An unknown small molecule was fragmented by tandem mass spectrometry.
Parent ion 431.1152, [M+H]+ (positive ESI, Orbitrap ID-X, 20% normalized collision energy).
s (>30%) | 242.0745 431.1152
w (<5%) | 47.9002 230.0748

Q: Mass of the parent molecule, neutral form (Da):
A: 430.1075
Q: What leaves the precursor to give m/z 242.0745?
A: C8H6F3NO
Q: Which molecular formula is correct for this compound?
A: C21H17F3N4OS
Q: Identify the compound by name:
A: N-({2-ETHYL-6-PHENYLIMIDAZO[2,1-B][1,3,4]THIADIAZOL-5-YL}METHYL)-4-(TRIFLUOROMETHYL)BENZAMIDE
Q: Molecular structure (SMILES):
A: c1(-c2ccccc2)nc2sc(CC)nn2c1CNC(=O)c1ccc(C(F)(F)F)cc1
